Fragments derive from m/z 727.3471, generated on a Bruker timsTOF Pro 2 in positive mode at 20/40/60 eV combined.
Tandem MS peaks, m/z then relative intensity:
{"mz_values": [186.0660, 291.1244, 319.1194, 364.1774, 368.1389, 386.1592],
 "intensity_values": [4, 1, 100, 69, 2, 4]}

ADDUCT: [2M+H]+
FORMULA: C20H21N5O2
SMILES: CCNC(=O)c1ccc(C)c(NC(=O)c2ccc(-c3ncn(C)n3)cc2)c1
